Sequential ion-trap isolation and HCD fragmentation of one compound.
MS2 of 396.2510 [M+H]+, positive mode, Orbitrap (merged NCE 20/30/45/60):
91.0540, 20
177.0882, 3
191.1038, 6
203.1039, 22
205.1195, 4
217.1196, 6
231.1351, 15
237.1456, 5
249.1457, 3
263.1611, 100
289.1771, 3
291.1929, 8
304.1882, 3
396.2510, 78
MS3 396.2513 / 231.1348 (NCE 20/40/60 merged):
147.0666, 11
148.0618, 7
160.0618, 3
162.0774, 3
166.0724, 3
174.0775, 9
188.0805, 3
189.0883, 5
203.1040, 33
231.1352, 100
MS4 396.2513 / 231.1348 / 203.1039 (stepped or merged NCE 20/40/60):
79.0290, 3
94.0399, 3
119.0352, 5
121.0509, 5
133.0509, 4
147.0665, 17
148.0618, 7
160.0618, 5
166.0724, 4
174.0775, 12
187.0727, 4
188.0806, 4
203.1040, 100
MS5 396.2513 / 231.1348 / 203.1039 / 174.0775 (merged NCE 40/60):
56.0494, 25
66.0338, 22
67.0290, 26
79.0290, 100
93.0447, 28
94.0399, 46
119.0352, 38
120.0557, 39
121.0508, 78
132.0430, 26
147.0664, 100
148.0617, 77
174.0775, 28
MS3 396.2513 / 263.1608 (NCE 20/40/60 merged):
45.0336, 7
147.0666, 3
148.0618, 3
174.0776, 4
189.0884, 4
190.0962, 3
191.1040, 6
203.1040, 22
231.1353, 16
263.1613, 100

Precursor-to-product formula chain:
C21H30N7O+, minus C10H15NO gives C11H15N6+, minus C2H4 gives C9H11N6+, minus CH3N gives C8H8N5+
C21H30N7O+, minus C9H11N gives C12H19N6O+
formula	C21H29N7O
smiles	COCCCNc1nc(N2CCN(Cc3ccccc3)CC2)nc2c1cnn2C
